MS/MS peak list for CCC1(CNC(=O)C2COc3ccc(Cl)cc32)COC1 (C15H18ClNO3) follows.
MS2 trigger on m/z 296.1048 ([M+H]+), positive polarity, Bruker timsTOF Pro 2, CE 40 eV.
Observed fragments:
m/e | Intensity | Annotation
153.0106 | 1.00 | C8H6ClO+
125.0156 | 0.79 | C7H6Cl+
98.0969 | 0.07 | C6H12N+
81.0696 | 0.07 | C6H9+
79.0542 | 0.04 | C6H7+
86.0961 | 0.02 | C5H12N+
165.0106 | 0.02 | C9H6ClO+
99.0802 | 0.02 | C6H11O+
CCS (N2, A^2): 166.2
